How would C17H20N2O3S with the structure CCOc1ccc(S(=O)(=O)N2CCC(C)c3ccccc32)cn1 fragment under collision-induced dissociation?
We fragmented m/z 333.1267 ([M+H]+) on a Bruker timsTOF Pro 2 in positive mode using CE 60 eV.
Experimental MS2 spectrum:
(76.018,3) / (77.028,13) / (95.037,100) / (106.066,3)
(115.055,3) / (117.058,13) / (123.069,7) / (130.066,19)
(131.074,19) / (132.082,42) / (146.097,12) / (160.007,7)
